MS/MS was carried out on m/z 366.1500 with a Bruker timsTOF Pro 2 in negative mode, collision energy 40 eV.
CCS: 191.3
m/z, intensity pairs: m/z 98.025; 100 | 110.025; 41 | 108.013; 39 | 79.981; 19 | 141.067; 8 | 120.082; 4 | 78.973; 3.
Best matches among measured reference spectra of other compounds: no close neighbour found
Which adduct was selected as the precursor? [M-H]-
What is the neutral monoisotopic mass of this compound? 367.1566
Formula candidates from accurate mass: C17H22F5NO2 (+0.6 ppm), C15H19F2N7O2 (+1.2 ppm), C17H25N3O4S (+1.9 ppm), C10H19F6N7O (+4.8 ppm), C10H22FN9O3S (+6.1 ppm); 71 CHNOPSFCl formulas within 10 ppm
Composition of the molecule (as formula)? C17H25N3O4S
Top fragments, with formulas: 141.067 C6H9N2O2-, 110.025 C5H4NO2-, 108.013 C2H6NO2S-, 98.025 C4H4NO2-, 79.981 H2NO2S-
Substructure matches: amide; lactam; sulfonamide; benzene ring
SMILES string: CCS(=O)(=O)NCCNC(=O)C1CC(=O)N(c2cccc(C)c2C)C1
